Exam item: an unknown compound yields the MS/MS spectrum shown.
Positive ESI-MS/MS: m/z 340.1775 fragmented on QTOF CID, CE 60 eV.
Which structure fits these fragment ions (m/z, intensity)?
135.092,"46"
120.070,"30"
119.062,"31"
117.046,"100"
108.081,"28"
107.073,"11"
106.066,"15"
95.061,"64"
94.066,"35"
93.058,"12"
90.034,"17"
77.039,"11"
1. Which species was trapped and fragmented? [M+H]+
2. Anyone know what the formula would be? C18H21N5O2
3. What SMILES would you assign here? Cc1nc(C(=O)NCC2CCCOC2c2cnn(C)c2)ccc1C#N
